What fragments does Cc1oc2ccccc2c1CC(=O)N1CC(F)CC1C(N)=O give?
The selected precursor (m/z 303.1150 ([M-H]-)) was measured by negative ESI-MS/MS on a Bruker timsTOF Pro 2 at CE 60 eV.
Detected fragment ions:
94.0301 38
111.0561 147
115.0555 420
117.0354 555
119.0475 33
131.0498 26
143.0506 999
223.0522 27
